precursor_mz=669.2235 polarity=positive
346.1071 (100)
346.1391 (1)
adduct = [2M+Na]+
formula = C16H18FNO5
precursor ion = C32H36F2N2NaO10+
instrument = Bruker timsTOF Pro 2
collision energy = 20 eV
ccs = 240.1
